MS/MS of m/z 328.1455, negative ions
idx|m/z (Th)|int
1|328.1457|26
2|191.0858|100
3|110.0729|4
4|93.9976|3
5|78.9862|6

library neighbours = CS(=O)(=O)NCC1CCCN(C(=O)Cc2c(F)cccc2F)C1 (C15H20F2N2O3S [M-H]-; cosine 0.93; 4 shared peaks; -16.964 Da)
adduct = [M-H]-
neutral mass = 329.1522
formula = C13H23N5O3S
name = 3-(1-ethyl-1H-pyrazol-4-yl)-1-(1-methanesulfonylpiperidin-4-yl)-1-methylurea
smiles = CCn1cc(NC(=O)N(C)C2CCN(S(C)(=O)=O)CC2)cn1
instrument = Bruker timsTOF Pro 2
collision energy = 20 eV
ccs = 182.7
